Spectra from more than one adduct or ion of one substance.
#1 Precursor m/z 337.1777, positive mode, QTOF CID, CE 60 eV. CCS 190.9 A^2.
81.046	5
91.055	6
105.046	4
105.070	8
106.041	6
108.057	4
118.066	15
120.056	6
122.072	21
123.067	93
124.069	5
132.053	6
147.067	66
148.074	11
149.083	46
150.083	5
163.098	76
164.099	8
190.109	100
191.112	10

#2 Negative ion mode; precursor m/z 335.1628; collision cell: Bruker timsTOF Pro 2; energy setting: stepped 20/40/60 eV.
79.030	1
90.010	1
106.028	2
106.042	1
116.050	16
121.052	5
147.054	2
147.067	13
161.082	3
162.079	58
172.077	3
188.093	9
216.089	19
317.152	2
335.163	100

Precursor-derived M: 336.1704 from 337.1777 as [M+H]+, 336.1701 from 335.1628 as [M-H]-.
{"formula": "C18H20N6O", "fragments": "from the [M+H]+ precursor, 190.109 C9H12N5+, 149.083 C7H9N4+, 147.067 C7H7N4+, 118.066 C8H8N+, 105.070 C8H9+", "smiles": "Cc1nc(NC(C)C(=O)N2Cc3ccccc3C2)c2cnn(C)c2n1"}
